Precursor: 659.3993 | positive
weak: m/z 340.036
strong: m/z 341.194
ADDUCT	[2M+Na]+
NEUTRAL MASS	318.2056
FORMULA	C17H26N4O2
PRECURSOR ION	C34H52N8NaO4+
FRAGMENTS	341.194 C17H26N4NaO2+
RDBE	7
INSTRUMENT	Bruker timsTOF Pro 2
COLLISION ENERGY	40 eV
CCS	245.6
